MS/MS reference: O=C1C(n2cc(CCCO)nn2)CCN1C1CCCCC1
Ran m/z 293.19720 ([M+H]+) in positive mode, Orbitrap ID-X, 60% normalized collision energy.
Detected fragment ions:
41.03845 5 C3H5+
44.04929 8 C2H6N+
55.05396 82 C4H7+
56.04921 22 C3H6N+
67.04117 4 C4H5N+
80.04915 5 C5H6N+
82.06469 3 C5H8N+
83.04870 37 C5H7O+
83.08511 16 C6H11+
84.04399 100 C4H6NO+
85.05180 9
96.08039 13 C6H10N+
99.06770 3 C5H9NO+
110.07082 12 C5H8N3+
112.11178 7 C7H14N+
124.07522 17 C7H10NO+
137.03937 7
166.12186 4 C10H16NO+
167.13026 3
